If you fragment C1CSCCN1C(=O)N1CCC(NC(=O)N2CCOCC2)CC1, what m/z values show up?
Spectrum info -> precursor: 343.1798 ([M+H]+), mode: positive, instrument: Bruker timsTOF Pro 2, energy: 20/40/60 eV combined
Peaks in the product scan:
weak (<5%):
87.0270 [C4H7S+], 131.0823 [C5H11N2O2+]
medium (5-30%):
70.0295 [C3H4NO+], 110.0602 [C6H8NO+], 343.1828 [C15H27N4O3S+]
strong (>30%):
88.0768 [C4H10NO+], 114.0556 [C5H8NO2+], 130.0329 [C5H8NOS+], 153.0668 [C7H9N2O2+], 240.1353 [C11H18N3O3+], 256.1123 [C11H18N3O2S+]
CCS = 182.0
